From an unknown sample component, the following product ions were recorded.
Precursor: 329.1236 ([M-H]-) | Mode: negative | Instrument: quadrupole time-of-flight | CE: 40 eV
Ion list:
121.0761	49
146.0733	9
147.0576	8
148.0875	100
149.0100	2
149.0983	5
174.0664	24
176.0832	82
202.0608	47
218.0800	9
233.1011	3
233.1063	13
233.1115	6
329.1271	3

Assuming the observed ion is [M-H]-, M is 329.1236 + 1.0073 = 330.1309 Da.
Mass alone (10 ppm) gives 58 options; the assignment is C14H17F3N4O2, error +1.6 ppm, RDBE 7.
What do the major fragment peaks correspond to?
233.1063 C11H13N4O2-, loss of C3H3F3
176.0832 C9H10N3O-, loss of C5H6F3NO
174.0664 C9H8N3O-, loss of C5H8F3NO
148.0875 C8H10N3-, loss of C6H6F3NO2
Fragments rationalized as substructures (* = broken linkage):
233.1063 *N(C)C(=O)Cc1c(C)nc2cc(=O)[nH]n2c1C
176.0832 *Cc1c(C)nc2cc(=O)[nH]n2c1C
174.0664 *Cc1c(C)nc2cc(=O)[nH]n2c1C
The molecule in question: 2-{5,7-dimethyl-2-oxo-1H,2H-pyrazolo[1,5-a]pyrimidin-6-yl}-N-methyl-N-(3,3,3-trifluoropropyl)acetamide (C14H17F3N4O2), SMILES Cc1nc2cc(=O)[nH]n2c(C)c1CC(=O)N(C)CCC(F)(F)F.
